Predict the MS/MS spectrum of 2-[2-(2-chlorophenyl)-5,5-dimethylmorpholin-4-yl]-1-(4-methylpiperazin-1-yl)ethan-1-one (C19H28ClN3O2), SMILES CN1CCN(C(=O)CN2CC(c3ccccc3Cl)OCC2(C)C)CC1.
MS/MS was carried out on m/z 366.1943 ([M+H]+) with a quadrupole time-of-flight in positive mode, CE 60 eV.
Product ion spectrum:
         m/z    Abundance   assignment
    166.0426         32.4     C9H9ClN+
    164.0268         11.4     C9H7ClN+
    151.0191          4.4
    139.0319         43.9      C8H8Cl+
    138.0238          6.0      C8H7Cl+
    137.0162          5.2      C8H6Cl+
    131.0735         46.6       C9H9N+
    130.0660        100.0       C9H8N+
    125.0161         20.2      C7H6Cl+
    103.0554         38.2        C8H7+
    102.0470          2.2        C8H6+
    101.1081          8.3     C5H13N2+
    101.0394          2.4        C8H5+
     99.0925          2.3     C5H11N2+
     77.0398          4.5        C6H5+
